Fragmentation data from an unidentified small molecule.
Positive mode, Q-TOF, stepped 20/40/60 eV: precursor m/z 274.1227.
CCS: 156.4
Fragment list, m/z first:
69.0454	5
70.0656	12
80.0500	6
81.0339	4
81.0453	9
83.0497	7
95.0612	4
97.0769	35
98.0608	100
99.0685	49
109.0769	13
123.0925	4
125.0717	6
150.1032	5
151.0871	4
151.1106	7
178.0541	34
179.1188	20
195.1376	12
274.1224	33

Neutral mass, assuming [M+H]+: 274.1227 - 1.0073 = 273.1154 Da.
10 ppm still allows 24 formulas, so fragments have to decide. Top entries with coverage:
C9H13F2N7O +1.7 ppm, 96%
C6H14F3N7O2 -2.5 ppm, 93%
C11H19N3O3S +2.6 ppm, 100%
C7H18F2N5O2P -4.4 ppm, 97%
We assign C11H19N3O3S, which fits the MS/MS peaks best (+2.6 ppm; RDBE = 4).
Consistent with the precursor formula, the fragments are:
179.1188 C10H15N2O+, loss of CH5NO2S
178.0541 C6H12NO3S+, loss of C5H8N2
99.0685 C5H9NO+, loss of C6H11N2O2S
98.0608 C5H8NO+, loss of C6H12N2O2S
97.0769 C5H9N2+, loss of C6H11NO3S
Solution: N-[(2R,3S)-2-(1-ethyl-1H-pyrazol-4-yl)oxan-3-yl]methanesulfonamide (C11H19N3O3S), SMILES CCn1cc(C2OCCCC2NS(C)(=O)=O)cn1.
